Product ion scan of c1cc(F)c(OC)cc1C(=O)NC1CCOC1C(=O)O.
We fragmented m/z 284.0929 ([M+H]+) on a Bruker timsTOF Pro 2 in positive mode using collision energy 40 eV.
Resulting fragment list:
75.023 2 = C6H3+ | 77.039 14 = C6H5+ | 95.029 18 = C6H4F+ | 97.045 7 = C6H6F+ | 110.017 9 = C6H3FO+ | 125.040 55 = C7H6FO+ | 153.035 100 = C8H6FO2+
Ion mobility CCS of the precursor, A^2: 160.3
